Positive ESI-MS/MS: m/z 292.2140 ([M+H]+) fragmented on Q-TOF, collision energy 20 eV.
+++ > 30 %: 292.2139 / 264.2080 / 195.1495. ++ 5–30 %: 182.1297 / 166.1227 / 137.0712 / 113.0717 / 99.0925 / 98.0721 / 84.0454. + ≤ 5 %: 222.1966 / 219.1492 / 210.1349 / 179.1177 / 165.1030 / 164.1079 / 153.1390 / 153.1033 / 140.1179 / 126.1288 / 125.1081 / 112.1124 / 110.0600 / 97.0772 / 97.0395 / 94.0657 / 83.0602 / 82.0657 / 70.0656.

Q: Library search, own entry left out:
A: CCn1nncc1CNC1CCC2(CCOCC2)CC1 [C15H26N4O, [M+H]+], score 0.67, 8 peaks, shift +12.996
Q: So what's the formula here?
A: C15H25N5O
Q: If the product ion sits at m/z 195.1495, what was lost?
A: C4H7N3
Q: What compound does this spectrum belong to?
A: 1-cyclohexyl-4-{[(1-ethyl-1H-1,2,3-triazol-5-yl)methyl]amino}pyrrolidin-2-one
Q: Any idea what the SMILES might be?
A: CCn1nncc1CNC1CC(=O)N(C2CCCCC2)C1
